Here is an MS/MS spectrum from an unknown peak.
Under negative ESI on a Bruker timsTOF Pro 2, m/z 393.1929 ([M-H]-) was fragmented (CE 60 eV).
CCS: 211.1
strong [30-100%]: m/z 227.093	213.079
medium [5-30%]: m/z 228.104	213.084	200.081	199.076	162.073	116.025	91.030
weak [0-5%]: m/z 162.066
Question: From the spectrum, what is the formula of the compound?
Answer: C22H26N4O3
Question: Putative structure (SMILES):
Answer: c1(OC)cc(CN(C)c2ccc(-c3nc(C)c(C)c(=O)[nH]3)cn2)c(C)cc1OC
